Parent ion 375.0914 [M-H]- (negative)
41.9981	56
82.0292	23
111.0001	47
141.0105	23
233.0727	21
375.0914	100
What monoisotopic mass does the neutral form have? 376.0990
So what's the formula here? C19H18ClFN2O3
Neutral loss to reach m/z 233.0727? C7H7ClO
What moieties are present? amide; lactam; methoxy; benzene ring; aryl fluoride; aryl chloride
Deduced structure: COc1ccc(Cl)cc1C(=O)NCC1CC(=O)N(c2ccc(F)cc2)C1
MS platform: Orbitrap ID-X, MSn scans merged into one pseudo-MS2
CE: stepped or merged NCE 20/30/40/60
